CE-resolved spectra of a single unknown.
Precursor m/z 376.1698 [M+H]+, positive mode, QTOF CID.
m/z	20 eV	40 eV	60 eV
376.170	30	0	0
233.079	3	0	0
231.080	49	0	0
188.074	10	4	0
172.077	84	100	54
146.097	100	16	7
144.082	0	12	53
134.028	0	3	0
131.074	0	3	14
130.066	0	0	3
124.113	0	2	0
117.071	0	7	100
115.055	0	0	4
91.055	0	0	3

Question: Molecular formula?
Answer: C19H25N3O3S
Question: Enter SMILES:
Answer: Cc1ccc2[nH]c(C(=O)NC3CCCN(S(=O)(=O)C4CC4)C3)cc2c1C
